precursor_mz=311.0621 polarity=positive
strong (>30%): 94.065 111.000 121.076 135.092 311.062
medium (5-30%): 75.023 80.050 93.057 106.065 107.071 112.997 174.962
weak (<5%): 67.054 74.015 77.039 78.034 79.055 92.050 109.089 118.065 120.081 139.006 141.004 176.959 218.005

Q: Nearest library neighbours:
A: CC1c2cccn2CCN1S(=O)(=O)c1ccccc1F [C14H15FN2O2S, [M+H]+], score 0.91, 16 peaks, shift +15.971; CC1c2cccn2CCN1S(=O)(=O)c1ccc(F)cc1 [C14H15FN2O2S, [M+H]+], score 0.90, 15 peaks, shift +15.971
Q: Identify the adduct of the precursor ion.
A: [M+H]+
Q: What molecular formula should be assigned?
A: C14H15ClN2O2S
Q: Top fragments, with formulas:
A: 174.962 C6H4ClO2S+, 135.092 C8H11N2+, 121.076 C7H9N2+, 111.000 C6H4Cl+, 107.071 C7H9N+, 106.065 C7H8N+, 94.065 C6H8N+, 80.050 C5H6N+
Q: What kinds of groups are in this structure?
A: sulfonamide, benzene ring, aryl chloride
Q: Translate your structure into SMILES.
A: CC1c2cccn2CCN1S(=O)(=O)c1ccc(Cl)cc1
Q: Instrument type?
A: Bruker timsTOF Pro 2
Q: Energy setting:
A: 20/40/60 eV combined
Q: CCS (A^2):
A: 166.7
